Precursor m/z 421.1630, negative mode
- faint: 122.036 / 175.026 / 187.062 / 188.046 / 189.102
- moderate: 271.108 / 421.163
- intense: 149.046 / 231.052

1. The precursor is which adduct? [M-H]-
2. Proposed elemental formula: C21H22N6O4
3. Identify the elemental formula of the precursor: C21H21N6O4-
4. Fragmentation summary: 271.108 C15H15N2O3-, 231.052 C10H7N4O3-, 188.046 C9H6N3O2-, 187.062 C9H7N4O-, 149.046 C6H5N4O-
5. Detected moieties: amide, lactam, benzene ring, pyridine, piperazine, imidazole
6. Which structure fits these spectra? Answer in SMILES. Cc1ccc(N2CCN(C(=O)CCC(=O)Nc3ccc4[nH]c(=O)[nH]c4n3)CC2=O)cc1
7. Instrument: Orbitrap ID-X
8. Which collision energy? NCE 30%
